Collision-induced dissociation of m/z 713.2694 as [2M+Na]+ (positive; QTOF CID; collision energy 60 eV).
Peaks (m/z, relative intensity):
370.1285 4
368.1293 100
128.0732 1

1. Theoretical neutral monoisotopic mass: 345.1399
2. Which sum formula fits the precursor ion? C38H46N2NaO6S2+
3. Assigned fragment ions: 368.1293 C19H23NNaO3S+
4. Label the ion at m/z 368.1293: C19H23NNaO3S+
5. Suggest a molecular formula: C19H23NO3S
6. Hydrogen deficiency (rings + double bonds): 9
7. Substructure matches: amide, benzene ring, thiophene
8. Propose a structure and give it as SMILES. CCOc1ccc(C2(CNC(=O)c3cccs3)CCOCC2)cc1
